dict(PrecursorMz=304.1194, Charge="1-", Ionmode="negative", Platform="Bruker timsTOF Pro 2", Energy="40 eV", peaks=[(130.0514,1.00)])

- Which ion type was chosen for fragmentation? [M-H]-
- What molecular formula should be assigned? C16H19NO5
- Name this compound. 4-[2-(3,4-dihydro-1H-2-benzopyran-1-yl)acetyl]morpholine-2-carboxylic acid
- Which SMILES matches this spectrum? O=C(O)C1CN(C(=O)CC2OCCc3ccccc32)CCO1
